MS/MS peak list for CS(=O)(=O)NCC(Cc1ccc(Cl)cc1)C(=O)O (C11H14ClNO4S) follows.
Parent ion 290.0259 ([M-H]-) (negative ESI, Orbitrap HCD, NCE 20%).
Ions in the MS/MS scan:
strong (>30%): 93.9963 [CH4NO2S-] 290.0255 [C11H13ClNO4S-]
medium (5-30%): 183.0213 [C9H8ClO2-] 212.0478 [C10H11ClNO2-]
